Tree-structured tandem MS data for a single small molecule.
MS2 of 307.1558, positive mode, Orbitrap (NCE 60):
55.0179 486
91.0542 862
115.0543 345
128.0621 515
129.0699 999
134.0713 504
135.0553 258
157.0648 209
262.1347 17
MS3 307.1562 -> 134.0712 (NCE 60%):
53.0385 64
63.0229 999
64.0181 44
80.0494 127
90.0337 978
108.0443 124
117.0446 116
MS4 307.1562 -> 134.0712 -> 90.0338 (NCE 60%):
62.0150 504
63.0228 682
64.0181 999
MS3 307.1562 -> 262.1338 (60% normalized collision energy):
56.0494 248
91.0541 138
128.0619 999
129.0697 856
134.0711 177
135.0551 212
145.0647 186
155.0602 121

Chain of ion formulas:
C18H19N4O+ -(C11H11NO)-> C7H8N3+ -(CH4N2)-> C6H4N+
C18H19N4O+ -(CH3NO)-> C17H16N3+
1. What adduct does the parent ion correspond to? [M+H]+
2. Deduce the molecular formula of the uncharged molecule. C18H18N4O
3. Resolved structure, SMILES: Cc1cc(NC2CCC(=O)NC2c2ccccc2)ncc1C#N
